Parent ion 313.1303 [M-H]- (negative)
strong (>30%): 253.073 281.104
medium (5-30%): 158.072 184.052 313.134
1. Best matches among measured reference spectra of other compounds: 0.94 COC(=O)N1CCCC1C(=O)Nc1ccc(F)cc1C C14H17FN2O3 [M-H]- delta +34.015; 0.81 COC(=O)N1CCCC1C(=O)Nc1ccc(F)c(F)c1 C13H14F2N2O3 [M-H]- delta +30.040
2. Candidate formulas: C16H18N4O3 (-1.0 ppm), C11H21F3N4OS (-3.9 ppm), C9H23N4O6P (+6.5 ppm), C14H25F3S2 (+8.3 ppm); 40 CHNOPSFCl formulas within 10 ppm
3. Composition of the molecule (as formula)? C16H18N4O3
4. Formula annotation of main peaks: 281.104 C15H13N4O2-; 253.073 C13H9N4O2-; 184.052 C10H6N3O-; 158.072 C9H8N3-
5. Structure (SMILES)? COC(=O)N1CCCC1C(=O)Nc1ccc(-c2cc[nH]n2)cc1
6. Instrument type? Bruker timsTOF Pro 2
7. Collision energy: 20 eV
8. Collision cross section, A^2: 192.8
